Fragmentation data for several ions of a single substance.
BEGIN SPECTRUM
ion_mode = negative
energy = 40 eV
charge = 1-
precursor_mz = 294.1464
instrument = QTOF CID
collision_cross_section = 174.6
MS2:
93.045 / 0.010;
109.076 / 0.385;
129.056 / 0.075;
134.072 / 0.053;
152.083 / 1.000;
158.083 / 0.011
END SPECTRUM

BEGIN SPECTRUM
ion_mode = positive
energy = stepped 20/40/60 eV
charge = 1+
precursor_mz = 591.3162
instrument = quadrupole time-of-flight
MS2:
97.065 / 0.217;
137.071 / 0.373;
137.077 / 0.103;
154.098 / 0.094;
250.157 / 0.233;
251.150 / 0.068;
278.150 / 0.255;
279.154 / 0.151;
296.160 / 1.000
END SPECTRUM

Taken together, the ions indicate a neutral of 295.1537 from 294.1464 as [M-H]-; 295.1545 from 591.3162 as [2M+H]+.
formula: C14H21N3O4
fragments: from the [M-H]- precursor, 152.083 C7H10N3O-; 134.072 C7H8N3-; 129.056 C6H9O3-; 109.076 C6H9N2-
smiles: CC(C)c1cc(C(=O)NCC2(C(=O)O)CCOCC2)n[nH]1
